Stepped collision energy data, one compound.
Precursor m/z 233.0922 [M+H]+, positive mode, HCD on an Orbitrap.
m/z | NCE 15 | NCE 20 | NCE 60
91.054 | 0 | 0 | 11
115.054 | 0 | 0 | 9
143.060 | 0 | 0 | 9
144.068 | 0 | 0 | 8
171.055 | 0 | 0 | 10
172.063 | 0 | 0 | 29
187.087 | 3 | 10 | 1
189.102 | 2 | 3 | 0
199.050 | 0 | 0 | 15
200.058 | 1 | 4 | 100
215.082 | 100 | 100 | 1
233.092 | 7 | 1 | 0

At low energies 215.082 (C12H11N2O2+) dominates the spectrum; 200.058 (C11H8N2O2+) does so at high energies.
FRAGMENTS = 215.082 C12H11N2O2+, 200.058 C11H8N2O2+, 199.050 C11H7N2O2+, 187.087 C11H11N2O+, 172.063 C10H8N2O+, 171.055 C10H7N2O+, 91.054 C7H7+
FORMULA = C12H12N2O3
SMILES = COc1ccccc1-c1nn(C)cc1C(=O)O
NAME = 3-(2-methoxyphenyl)-1-methyl-1H-pyrazole-4-carboxylic acid
